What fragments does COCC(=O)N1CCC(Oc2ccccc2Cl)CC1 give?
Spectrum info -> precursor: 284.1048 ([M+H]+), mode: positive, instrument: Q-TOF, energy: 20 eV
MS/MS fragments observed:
[m=82.0658 h=5 / m=84.0813 h=10 / m=96.0813 h=21 / m=98.0970 h=30 / m=102.0554 h=30 / m=124.0760 h=4 / m=128.1074 h=49 / m=156.1024 h=73 / m=210.0687 h=4 / m=212.0841 h=3 / m=224.0841 h=19 / m=252.0790 h=2 / m=284.1053 h=100]
